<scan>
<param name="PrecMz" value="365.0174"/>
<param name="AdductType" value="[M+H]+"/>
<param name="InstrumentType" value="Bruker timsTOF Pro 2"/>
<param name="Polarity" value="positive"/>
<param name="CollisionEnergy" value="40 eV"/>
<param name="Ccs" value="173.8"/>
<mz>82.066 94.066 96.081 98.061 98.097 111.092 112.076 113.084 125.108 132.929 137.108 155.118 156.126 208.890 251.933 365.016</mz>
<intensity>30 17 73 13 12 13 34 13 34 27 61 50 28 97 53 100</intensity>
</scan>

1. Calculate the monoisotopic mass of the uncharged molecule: 364.0092
2. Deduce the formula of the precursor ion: C12H18BrN2O4S+
3. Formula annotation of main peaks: 251.933 C6H7BrNO3S+, 208.890 C4H2BrO3S+, 155.118 C8H15N2O+, 137.108 C8H13N2+, 96.081 C6H10N+
4. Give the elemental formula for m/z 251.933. C6H7BrNO3S+
5. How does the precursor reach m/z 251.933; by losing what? C6H11NO
6. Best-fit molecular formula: C12H17BrN2O4S
7. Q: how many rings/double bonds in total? 5
8. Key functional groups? tertiary amine, sulfonamide, piperidine, morpholine, furan, aryl bromide
9. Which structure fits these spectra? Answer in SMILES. CN1CCC2OCCN(S(=O)(=O)c3ccc(Br)o3)C2C1
